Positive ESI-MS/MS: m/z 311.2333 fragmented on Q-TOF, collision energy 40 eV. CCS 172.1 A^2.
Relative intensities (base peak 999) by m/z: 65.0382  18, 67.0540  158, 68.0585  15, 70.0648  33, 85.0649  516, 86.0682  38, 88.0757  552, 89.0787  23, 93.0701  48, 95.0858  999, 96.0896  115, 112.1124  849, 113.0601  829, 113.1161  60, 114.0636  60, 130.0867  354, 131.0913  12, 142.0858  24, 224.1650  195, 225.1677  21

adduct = [M+H]+
formula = C17H30N2O3
smiles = O=C(NCC1(N2CCOCC2)CCCCC1)C1CCCOC1
